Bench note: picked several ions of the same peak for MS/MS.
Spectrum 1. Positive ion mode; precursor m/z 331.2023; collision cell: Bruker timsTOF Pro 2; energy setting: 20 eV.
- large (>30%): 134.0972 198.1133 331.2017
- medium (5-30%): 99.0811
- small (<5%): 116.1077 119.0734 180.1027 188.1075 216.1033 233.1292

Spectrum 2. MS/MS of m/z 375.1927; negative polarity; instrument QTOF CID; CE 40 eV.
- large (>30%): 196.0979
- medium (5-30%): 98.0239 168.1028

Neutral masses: 330.1950 from 331.2023 as [M+H]+, 330.1945 from 375.1927 as [M+HCOO]-.
{"formula": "C19H26N2O3", "fragments": "from the [M+H]+ precursor, 233.1292 C13H17N2O2+; 198.1133 C10H16NO3+; 134.0972 C9H12N+; 99.0811 C6H11O+", "smiles": "CCc1ccccc1N1CC(C(=O)NC(C)C2CCCO2)CC1=O"}
